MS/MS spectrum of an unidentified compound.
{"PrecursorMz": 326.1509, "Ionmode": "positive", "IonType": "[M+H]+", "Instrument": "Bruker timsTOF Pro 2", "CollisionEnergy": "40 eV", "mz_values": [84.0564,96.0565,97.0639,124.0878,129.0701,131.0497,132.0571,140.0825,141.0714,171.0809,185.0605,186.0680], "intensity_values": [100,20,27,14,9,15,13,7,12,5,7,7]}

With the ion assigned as [M+H]+, the free molecule has mass 326.1509 - 1.0073 = 325.1436.
37 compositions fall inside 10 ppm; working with C18H19N3O3 (+3.0 ppm; RDBE 11).
Subformula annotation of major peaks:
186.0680 C10H8N3O+, loss of C8H12O2
185.0605 C12H9O2+, loss of C6H11N3O
141.0714 C11H9+, loss of C7H11N3O3
140.0825 C6H10N3O+, loss of C12H10O2
131.0497 C9H7O+, loss of C9H13N3O2
124.0878 C6H10N3+, loss of C12H10O3
97.0639 C6H9O+, loss of C12H11N3O2
96.0565 C4H6N3+, loss of C14H14O3
84.0564 C3H6N3+, loss of C15H14O3
Substructures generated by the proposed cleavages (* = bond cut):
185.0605 *Oc1ccc(Oc2ccccc2)cc1
140.0825 *CC(O)Cn1cnc(C)n1
124.0878 *CC(*)Cn1cnc(C)n1
96.0565 *Cn1cnc(C)n1
The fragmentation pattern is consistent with Cc1ncn(CC(O)COc2ccc(Oc3ccccc3)cc2)n1, formula C18H19N3O3.
